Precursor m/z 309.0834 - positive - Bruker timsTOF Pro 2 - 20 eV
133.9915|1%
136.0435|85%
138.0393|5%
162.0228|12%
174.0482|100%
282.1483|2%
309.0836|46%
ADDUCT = [M+H]+
CANDIDATE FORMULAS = C12H18ClFN2O2S (-0.1 ppm), C10H14F2N4O3S (+2.1 ppm), C8H14ClFN8S (+8.6 ppm); 69 CHNOPSFCl formulas within 10 ppm
FORMULA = C10H14F2N4O3S
FRAGMENTS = 174.0482 C6H6F2N3O+, 162.0228 C5H8NO3S+, 136.0435 C4H10NO2S+
SMILES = O=C(Nc1cnn(CC(F)F)c1)N1CCS(=O)(=O)CC1
NAME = N-[1-(2,2-difluoroethyl)-1H-pyrazol-4-yl]-1,1-dioxo-1lambda6-thiomorpholine-4-carboxamide
